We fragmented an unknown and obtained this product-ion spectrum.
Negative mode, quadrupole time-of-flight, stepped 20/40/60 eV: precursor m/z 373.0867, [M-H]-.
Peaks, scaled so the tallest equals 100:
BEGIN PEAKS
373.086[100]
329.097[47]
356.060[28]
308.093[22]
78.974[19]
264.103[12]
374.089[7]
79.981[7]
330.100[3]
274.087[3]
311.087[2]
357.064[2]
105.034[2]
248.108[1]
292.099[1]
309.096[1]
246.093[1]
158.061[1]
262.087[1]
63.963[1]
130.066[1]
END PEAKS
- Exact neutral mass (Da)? 374.0936
- What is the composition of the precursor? C18H17N2O5S-
- Interpreted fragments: 356.060 C18H14NO5S-; 329.097 C17H17N2O3S-; 78.974 HNO2S-
- Determine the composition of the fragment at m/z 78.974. HNO2S-
- What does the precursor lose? H3N (ammonia) to 356.060; CO2 (carbon dioxide) to 329.097
- Candidate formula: C18H18N2O5S
- What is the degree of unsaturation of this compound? 11
- What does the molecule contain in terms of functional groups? carboxylic acid, amide, sulfonamide, benzene ring
- Putative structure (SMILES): NS(=O)(=O)Cc1cccc(C(=O)N2Cc3ccccc3CC2C(=O)O)c1
- Identify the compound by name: 2-[3-(sulfamoylmethyl)benzoyl]-1,2,3,4-tetrahydroisoquinoline-3-carboxylic acid
